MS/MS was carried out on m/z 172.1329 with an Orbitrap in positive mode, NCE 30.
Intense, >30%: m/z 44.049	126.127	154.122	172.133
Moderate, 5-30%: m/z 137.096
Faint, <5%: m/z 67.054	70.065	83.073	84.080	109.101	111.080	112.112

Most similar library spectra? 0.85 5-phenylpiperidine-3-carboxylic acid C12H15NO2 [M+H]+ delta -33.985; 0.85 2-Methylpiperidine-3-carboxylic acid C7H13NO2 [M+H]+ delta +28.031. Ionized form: [M+H]+. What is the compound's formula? C9H17NO2. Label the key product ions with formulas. 154.122 C9H16NO+; 126.127 C8H16N+; 44.049 C2H6N+. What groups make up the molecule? carboxylic acid; secondary amine; piperidine. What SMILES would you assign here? CC(C)(C(=O)O)C1CCCNC1.
